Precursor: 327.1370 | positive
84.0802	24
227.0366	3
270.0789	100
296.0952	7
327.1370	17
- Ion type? [M+H]+
- What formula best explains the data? C18H19ClN4
- Annotate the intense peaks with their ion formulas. 296.0952 C17H15ClN3+, 270.0789 C15H13ClN3+, 84.0802 C5H10N+
- Can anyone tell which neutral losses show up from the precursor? CH5N (methylamine) to 296.0952
- SMILES: CN1CCN(C2=Nc3cc(Cl)ccc3Nc3ccccc32)CC1
- Assigned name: clozapine
- MS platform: Orbitrap ID-X
- CE: NCE 30
